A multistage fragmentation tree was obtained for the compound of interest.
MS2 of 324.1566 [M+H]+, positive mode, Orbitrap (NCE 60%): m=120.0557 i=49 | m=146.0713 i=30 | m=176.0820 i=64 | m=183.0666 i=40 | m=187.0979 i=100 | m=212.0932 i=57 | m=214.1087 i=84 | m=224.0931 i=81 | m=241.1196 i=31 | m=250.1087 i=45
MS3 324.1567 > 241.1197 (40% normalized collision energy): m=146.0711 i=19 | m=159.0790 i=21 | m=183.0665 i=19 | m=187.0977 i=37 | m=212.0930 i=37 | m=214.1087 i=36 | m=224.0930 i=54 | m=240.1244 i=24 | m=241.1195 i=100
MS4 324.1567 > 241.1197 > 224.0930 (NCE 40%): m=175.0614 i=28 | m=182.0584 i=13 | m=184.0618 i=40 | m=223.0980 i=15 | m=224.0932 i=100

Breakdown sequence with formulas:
C16H18N7O+ -(C4H5NO)-> C12H13N6+ -(H3N)-> C12H10N5+
{"formula": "C16H17N7O", "smiles": "O=C1NCCC1n1cc(Nc2nccn3nc(C4CC4)cc23)cn1"}
